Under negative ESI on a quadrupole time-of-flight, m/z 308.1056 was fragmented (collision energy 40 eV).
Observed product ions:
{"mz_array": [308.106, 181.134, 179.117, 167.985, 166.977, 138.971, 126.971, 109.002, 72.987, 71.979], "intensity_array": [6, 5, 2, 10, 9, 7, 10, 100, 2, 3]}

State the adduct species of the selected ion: [M-H]-. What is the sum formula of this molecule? C12H18F3N3OS. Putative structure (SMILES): OC1CCCCC1CCCNc1nnc(C(F)(F)F)s1.
